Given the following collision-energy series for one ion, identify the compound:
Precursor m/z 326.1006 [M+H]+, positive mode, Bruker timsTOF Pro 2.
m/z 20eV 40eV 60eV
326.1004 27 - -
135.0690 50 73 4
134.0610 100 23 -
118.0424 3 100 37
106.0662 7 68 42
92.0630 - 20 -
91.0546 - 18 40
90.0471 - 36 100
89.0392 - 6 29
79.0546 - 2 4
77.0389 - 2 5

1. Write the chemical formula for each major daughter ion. 91.0546 C7H7+
2. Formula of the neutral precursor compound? C16H14F3NO3
3. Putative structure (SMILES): c1ccc(OCc2ccc(C(N)=O)cc2)c(OCC(F)(F)F)c1
